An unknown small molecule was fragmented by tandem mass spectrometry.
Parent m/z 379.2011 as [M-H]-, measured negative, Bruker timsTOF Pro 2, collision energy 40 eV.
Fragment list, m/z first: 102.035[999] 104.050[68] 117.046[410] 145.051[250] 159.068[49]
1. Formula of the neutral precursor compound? C19H24N8O
2. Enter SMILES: Cc1cc(N2CCCC(NC(=O)Cn3nnc(-c4ccccc4)n3)C2)n(C)n1
